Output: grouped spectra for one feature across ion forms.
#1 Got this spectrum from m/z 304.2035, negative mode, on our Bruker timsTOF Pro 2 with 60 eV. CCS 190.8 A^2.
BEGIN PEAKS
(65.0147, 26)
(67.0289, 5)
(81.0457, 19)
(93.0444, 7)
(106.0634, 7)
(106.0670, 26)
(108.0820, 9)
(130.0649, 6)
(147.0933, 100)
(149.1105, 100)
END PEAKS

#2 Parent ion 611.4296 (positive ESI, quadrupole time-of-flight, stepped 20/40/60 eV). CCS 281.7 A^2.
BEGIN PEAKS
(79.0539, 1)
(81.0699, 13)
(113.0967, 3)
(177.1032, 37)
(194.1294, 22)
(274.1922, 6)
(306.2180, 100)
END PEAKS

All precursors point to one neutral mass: 305.2108 from 304.2035 as [M-H]-; 305.2112 from 611.4296 as [2M+H]+.
{"formula": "C17H27N3O2", "fragments": "from the [2M+H]+ precursor, 306.2180 C17H28N3O2+; 274.1922 C16H24N3O+; 194.1294 C10H16N3O+; 177.1032 C10H13N2O+; 81.0699 C6H9+", "smiles": "COC1CCC(NC(=O)c2cc(C3CCCCC3)n[nH]2)CC1"}
